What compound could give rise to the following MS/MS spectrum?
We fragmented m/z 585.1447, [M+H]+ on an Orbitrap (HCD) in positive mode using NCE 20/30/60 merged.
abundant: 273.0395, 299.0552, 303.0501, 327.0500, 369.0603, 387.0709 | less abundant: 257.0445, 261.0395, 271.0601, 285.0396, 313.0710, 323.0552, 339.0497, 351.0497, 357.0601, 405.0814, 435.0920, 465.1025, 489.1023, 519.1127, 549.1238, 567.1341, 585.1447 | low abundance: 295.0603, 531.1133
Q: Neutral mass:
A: 584.1377
Q: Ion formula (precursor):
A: C25H29O16+
Q: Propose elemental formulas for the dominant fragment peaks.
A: 387.0709 C19H15O9+, 327.0500 C17H11O7+, 303.0501 C15H11O7+, 299.0552 C16H11O6+, 273.0395 C14H9O6+
Q: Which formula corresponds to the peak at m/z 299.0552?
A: C16H11O6+
Q: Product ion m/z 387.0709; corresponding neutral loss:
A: C6H14O7
Q: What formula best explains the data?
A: C25H28O16
Q: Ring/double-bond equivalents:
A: 12
Q: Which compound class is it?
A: Organoheterocyclic compounds > Benzopyrans
Q: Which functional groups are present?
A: phenol, alcohol, glycoside, benzene ring
Q: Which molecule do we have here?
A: Neomangiferin
Q: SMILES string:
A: O=c1c2cc(OC3OC(CO)C(O)C(O)C3O)c(O)cc2oc2cc(O)c(C3OC(CO)C(O)C(O)C3O)c(O)c12
Q: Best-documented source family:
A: Gentianaceae
